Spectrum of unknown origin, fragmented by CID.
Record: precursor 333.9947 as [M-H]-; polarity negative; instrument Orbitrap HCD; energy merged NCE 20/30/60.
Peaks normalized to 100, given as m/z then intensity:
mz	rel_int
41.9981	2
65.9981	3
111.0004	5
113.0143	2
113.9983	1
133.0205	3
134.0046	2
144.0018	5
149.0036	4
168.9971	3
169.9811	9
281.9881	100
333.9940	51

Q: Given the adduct [M-H]-, what is the neutral mass? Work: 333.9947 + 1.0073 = 335.0020 Da.
The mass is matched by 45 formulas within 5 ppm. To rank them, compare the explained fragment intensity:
C12H4F2N5O3P 0.0 ppm, 100%
C13H4ClF2N5O2 -0.5 ppm, 100%
C15H8Cl2FN3O -2.6 ppm, 100%
Same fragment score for C15H8Cl2FN3O and C12H4F2N5O3P; reported formula C15H8Cl2FN3O (error -2.6 ppm, RDBE 12).
Reading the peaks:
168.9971 C7H3ClFN2-, loss of C8H4ClNO
149.0036 C8H4ClN-, loss of C7H3ClFN2O
144.0018 C6H4ClFN-, loss of C9H3ClN2O
133.0205 C7H2FN2-, loss of C8H5Cl2NO
111.0004 C6H4Cl-, loss of C9H3ClFN3O
Identification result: SC99 (C15H8Cl2FN3O) with SMILES N#CC(=NNc1ccc(F)c(Cl)c1)C(=O)c1ccc(Cl)cc1.
Which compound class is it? Benzene and substituted derivatives / Phenylhydrazines
